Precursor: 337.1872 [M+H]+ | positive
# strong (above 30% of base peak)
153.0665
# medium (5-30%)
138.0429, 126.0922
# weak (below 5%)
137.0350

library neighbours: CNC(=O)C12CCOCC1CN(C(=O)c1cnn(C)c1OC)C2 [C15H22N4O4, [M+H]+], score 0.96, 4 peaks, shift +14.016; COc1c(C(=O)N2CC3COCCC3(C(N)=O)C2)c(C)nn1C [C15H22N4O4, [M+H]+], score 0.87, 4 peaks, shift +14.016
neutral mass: 336.1798
formula: C16H24N4O4
smiles: CNC(=O)C12CCOCC1CN(C(=O)c1c(C)nn(C)c1OC)C2
instrument: Bruker timsTOF Pro 2
collision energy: 40 eV
ccs: 178.4
